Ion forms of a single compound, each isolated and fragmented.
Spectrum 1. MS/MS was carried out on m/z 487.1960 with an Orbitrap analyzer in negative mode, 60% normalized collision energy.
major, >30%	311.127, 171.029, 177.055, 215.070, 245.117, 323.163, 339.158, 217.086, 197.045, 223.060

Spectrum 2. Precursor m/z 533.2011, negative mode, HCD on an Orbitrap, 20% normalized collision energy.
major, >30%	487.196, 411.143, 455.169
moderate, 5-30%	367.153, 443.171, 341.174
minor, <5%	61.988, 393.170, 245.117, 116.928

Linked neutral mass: 488.2033 from 487.1960 as [M-H]-, 488.2029 from 533.2011 as [M+HCOO]-
Question: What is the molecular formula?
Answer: C26H32O9
Question: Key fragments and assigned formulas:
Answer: from the [M-H]- precursor, 311.127 C19H19O4-, 245.117 C15H17O3-, 215.070 C13H11O3-, 177.055 C10H9O3-, 171.029 C7H7O5-
Question: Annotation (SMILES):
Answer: C=C1CC2C3(C)C(=C(O)C(=O)C2(C)C2(C(=O)OC)C(=O)C(C)OC(=O)C12C)C(C)(C)C(=O)CC3O
